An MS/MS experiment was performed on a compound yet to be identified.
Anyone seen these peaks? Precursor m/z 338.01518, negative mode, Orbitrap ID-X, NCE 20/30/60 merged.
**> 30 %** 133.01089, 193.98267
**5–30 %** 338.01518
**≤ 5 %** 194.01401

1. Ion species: [M-H]-
2. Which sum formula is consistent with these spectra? C17H10ClN3OS
3. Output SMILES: N#Cc1ccc(NC(=O)c2sc(Cl)nc2-c2ccccc2)cc1
